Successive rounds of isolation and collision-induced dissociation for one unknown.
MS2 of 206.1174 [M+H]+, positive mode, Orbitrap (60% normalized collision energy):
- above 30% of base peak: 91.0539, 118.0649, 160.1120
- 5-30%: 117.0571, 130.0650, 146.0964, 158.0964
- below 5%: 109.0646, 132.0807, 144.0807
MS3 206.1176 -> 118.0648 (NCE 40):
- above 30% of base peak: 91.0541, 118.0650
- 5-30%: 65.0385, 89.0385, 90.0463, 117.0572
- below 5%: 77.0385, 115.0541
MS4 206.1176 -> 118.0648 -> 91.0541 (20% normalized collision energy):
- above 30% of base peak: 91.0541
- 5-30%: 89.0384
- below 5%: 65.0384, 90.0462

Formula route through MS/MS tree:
C12H16NO2+ -(C4H8O2)-> C8H8N+ -(CHN)-> C7H7+
1. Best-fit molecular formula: C12H15NO2
2. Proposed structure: O=C(O)Cc1ccccc1N1CCCC1
3. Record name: 2-[2-(pyrrolidin-1-yl)phenyl]acetic acid
